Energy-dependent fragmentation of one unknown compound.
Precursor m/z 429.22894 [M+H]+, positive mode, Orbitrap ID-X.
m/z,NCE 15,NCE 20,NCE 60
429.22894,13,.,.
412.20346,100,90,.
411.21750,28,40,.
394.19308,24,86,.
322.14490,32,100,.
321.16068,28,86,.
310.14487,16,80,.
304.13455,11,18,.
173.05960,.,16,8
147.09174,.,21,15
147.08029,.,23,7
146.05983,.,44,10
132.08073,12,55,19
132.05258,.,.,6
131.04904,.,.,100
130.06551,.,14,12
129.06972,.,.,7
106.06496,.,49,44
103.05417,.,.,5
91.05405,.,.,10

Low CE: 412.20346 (C26H26N3O2+) most intense. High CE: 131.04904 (C9H7O+) most intense.
Q: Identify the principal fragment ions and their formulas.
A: 412.20346 C26H26N3O2+, 411.21750 C26H27N4O+, 394.19308 C26H24N3O+, 321.16068 C20H21N2O2+, 304.13455 C20H18NO2+, 173.05960 C11H9O2+, 147.09174 C9H11N2+, 147.08029 C10H11O+
Q: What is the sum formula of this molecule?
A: C26H28N4O2
Q: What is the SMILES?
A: Nc1ccccc1NC(=O)c1ccc(CCCC(=O)Nc2ccc(C3CC3N)cc2)cc1
Q: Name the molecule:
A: CORIN
